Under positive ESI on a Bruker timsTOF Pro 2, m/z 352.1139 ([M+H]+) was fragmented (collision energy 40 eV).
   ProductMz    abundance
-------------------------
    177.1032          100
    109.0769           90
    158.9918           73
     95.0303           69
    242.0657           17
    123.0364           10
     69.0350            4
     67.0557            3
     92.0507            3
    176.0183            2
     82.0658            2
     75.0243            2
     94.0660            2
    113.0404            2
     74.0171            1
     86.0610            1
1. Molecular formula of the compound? C16H18FN3O3S
2. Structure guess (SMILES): O=S(=O)(NC1(c2noc(C3CC3)n2)CCCC1)c1ccc(F)cc1
